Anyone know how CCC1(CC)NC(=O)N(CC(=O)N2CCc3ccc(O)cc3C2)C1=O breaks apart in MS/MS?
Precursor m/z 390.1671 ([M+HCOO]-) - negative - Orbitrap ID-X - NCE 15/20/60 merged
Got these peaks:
**+++ [above 30% of base peak]** 344.1615 [C18H22N3O4-]
**++ [5-30%]** 41.9983 [CNO-], 44.9978
**+ [below 5%]** 125.0359 [C5H5N2O2-], 146.0615 [C9H8NO-], 148.0771 [C9H10NO-], 231.0784 [C12H11N2O3-]
